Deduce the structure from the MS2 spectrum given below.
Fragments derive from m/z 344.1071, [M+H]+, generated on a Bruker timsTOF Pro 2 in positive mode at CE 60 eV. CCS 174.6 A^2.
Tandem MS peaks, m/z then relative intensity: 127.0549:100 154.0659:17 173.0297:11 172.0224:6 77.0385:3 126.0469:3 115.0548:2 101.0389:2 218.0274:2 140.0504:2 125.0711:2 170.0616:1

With [M+H]+ as the ion type, we get M = 344.1071 - 1.0073 = 343.0998.
Formula: C17H17N3O3S, +2.2 ppm, RDBE 11 (one of 78 candidates at 10 ppm).
Fragments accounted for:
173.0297 C10H7NS+, loss of C7H11N2O3
172.0224 C10H6NS+, loss of C7H12N2O3
154.0659 C11H8N+, loss of C6H10N2O3S
127.0549 C10H7+, loss of C7H11N3O3S
77.0385 C6H5+, loss of C11H13N3O3S; phenyl
Putative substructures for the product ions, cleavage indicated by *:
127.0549 *c1cccc2cccc(*)c12
Formula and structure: C17H17N3O3S; CC(C)(C)c1noc(CN2c3cccc4cccc(c34)S2(=O)=O)n1
